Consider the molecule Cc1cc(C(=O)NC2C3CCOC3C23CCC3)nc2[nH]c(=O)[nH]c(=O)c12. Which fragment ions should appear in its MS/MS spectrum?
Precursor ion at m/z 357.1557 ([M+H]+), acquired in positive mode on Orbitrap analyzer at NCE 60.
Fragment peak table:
# big peaks [> 30 %]
67.054 [C5H7+] / 79.054 [C6H7+] / 81.070 [C6H9+] / 91.054 [C7H7+] / 204.040 [C9H6N3O3+]
# mid-size peaks [5–30 %]
55.054 [C4H7+] / 93.070 [C7H9+] / 95.049 [C6H7O+] / 95.085 [C7H11+] / 109.065 [C7H9O+] / 176.045 [C8H6N3O2+] / 186.030 [C9H4N3O2+]
